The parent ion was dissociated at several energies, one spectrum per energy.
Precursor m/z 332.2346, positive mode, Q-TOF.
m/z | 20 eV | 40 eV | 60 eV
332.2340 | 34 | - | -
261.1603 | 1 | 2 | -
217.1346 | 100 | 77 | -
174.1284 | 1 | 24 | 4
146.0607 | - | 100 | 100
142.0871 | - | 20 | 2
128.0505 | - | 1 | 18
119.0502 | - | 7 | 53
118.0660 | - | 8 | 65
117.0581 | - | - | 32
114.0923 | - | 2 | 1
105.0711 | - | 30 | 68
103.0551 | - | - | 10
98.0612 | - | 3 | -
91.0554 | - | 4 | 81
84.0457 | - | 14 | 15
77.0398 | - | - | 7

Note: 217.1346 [C13H17N2O+] is the top peak at low CE, replaced by 146.0607 [C9H8NO+] once the energy is high.
ADDUCT: [M+H]+
FRAGMENTS: 217.1346 C13H17N2O+, 174.1284 C12H16N+, 146.0607 C9H8NO+, 142.0871 C7H12NO2+, 128.0505 C9H6N+, 119.0502 C8H7O+, 118.0660 C8H8N+, 117.0581 C8H7N+
FORMULA: C19H29N3O2
SMILES: CC1CN(C(=O)NCc2ccccc2CN2CCCC2)CC(C)O1
NAME: 2,6-dimethyl-N-({2-[(pyrrolidin-1-yl)methyl]phenyl}methyl)morpholine-4-carboxamide
